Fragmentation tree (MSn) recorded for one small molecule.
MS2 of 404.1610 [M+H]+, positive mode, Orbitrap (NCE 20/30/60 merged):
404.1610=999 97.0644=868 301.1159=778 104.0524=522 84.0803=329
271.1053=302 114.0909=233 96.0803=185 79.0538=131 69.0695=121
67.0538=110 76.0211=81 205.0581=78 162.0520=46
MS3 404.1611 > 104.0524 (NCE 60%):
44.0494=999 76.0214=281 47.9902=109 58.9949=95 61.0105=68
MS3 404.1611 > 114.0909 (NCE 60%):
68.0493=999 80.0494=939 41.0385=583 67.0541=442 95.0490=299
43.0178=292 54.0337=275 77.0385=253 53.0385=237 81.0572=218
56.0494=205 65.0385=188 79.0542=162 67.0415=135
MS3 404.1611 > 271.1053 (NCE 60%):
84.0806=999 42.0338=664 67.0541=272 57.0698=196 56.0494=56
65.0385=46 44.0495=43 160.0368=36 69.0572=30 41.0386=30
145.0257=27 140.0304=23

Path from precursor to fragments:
C18H25F3N3O2S+ -(C14H15F3N2O2)-> C4H10NS+
C18H25F3N3O2S+ -(C12H13F3N2OS)-> C6H12NO+
C18H25F3N3O2S+ -(C5H11NOS)-> C13H14F3N2O+
formula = C18H24F3N3O2S
smiles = FC(F)(F)c1cccc(NC(=O)NCC2(N3CCSCC3)CCOCC2)c1
